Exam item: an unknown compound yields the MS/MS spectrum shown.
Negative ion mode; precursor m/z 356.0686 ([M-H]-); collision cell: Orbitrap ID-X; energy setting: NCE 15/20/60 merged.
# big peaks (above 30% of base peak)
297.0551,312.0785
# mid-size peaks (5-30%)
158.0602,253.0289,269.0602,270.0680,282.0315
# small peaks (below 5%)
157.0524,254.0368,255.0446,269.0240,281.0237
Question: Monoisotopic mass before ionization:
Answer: 357.0768
Question: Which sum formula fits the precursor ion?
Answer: C19H15ClNO4-
Question: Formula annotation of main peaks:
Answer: 312.0785 C18H15ClNO2-; 297.0551 C17H12ClNO2-; 158.0602 C10H8NO-
Question: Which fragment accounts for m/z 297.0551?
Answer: C17H12ClNO2-
Question: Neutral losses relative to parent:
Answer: CO2 (carbon dioxide) to 312.0785
Question: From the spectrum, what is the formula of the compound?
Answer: C19H16ClNO4
Question: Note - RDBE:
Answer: 12
Question: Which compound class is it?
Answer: Organoheterocyclic compounds > Indoles and derivatives > Benzoylindoles
Question: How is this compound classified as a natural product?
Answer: Alkaloids; Tryptophan alkaloids
Question: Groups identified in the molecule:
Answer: carboxylic acid, methoxy, benzene ring, indole, aryl chloride
Question: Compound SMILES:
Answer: COc1ccc2c(c1)c(CC(=O)O)c(C)n2C(=O)c1ccc(Cl)cc1
Question: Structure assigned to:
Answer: indomethacin
